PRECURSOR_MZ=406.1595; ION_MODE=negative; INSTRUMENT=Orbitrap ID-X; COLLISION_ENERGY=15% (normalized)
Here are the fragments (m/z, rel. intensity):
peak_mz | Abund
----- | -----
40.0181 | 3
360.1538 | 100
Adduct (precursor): [M+HCOO]-
Formula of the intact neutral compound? C16H22F3N3O3
Candidate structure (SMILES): CC1Cc2c(C(=O)NC3CCC(O)(C(F)(F)F)CC3)n[nH]c2C(C)O1
